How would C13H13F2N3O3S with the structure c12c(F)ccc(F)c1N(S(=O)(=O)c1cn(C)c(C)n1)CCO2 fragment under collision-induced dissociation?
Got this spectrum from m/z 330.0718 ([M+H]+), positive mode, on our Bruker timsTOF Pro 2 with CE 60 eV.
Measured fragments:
96.069=5.2 = C5H8N2+ / 101.020=11.5 = C5H3F2+ / 108.025=2.6 = C6H3FN+ / 109.009=6.0 = C6H2FO+ / 122.041=3.0 / 129.015=4.2 = C6H3F2O+ / 136.020=4.3 = C7H3FNO+ / 140.031=6.1 = C7H4F2N+
142.023=3.1 / 142.047=5.2 = C7H6F2N+ / 143.031=7.6 = C7H5F2O+ / 154.047=2.9 = C8H6F2N+ / 156.026=100.0 = C7H4F2NO+ / 164.026=2.7 / 170.042=15.4 = C8H6F2NO+ / 171.049=14.2
CCS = 169.8
